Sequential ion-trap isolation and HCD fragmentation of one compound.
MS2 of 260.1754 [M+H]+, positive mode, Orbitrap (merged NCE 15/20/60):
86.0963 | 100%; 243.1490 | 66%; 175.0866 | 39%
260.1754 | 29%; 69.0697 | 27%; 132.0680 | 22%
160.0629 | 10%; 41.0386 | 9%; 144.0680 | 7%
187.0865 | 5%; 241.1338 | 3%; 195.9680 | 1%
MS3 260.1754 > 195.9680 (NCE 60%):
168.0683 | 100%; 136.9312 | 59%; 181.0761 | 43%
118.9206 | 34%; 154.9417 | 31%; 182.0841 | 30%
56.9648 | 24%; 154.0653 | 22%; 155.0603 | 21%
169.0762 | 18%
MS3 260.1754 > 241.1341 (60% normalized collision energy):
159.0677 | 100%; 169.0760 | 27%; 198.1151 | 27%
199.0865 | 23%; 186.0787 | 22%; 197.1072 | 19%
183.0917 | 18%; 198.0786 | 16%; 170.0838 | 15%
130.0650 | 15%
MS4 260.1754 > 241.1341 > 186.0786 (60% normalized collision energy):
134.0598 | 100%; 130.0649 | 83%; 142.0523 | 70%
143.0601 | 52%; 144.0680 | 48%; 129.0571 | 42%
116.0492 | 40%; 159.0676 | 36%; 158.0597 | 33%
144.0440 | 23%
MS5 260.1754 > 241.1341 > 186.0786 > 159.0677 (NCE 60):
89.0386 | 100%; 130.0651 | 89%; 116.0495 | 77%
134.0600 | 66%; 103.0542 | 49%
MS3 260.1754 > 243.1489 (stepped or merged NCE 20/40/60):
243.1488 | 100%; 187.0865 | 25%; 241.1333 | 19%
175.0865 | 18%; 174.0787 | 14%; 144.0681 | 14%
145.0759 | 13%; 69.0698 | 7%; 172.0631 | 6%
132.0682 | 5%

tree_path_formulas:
C15H22N3O+ -(H5N)-> C15H17N2O+ -(C4H7)-> C11H10N2O+ -(CHN)-> C10H9NO+
C15H22N3O+ -(H3N)-> C15H19N2O+
Question: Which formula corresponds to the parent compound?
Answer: C15H21N3O
Question: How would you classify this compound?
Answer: Aminoquinolines and derivatives
Question: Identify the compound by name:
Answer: Primaquine
Question: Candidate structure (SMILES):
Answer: COc1cc(NC(C)CCCN)c2ncccc2c1
